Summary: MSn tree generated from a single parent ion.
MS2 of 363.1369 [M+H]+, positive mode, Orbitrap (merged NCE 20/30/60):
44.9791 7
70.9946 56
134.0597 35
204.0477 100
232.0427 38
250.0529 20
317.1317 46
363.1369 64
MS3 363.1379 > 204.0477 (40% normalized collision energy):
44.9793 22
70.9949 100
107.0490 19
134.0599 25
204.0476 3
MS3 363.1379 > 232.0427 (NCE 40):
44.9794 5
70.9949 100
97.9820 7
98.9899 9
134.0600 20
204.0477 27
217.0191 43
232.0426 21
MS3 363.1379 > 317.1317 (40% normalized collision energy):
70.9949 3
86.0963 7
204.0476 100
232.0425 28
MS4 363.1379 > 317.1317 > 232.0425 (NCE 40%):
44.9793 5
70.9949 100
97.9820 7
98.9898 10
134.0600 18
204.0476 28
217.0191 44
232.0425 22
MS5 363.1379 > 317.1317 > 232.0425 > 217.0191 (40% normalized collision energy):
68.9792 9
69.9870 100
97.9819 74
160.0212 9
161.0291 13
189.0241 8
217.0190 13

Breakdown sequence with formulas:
C18H23N2O4S+ -(C7H13NO3)-> C11H10NOS+
C18H23N2O4S+ -(C6H13NO2)-> C12H10NO2S+
C18H23N2O4S+ -(CH2O2)-> C17H21N2O2S+ -(C5H11N)-> C12H10NO2S+ -(CH3)-> C11H7NO2S+
Question: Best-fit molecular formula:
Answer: C18H22N2O4S
Question: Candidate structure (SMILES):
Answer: COc1ccccc1-c1nc(CC(=O)NC(CC(C)C)C(=O)O)cs1
